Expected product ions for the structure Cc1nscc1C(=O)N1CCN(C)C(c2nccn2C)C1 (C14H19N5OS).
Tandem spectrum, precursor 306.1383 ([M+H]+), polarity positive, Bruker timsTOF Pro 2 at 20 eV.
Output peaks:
<pre>
	83.061/81
	98.085/7
	126.002/3
	224.086/100
	226.083/6
	306.138/60
</pre>
Collision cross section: 166.1
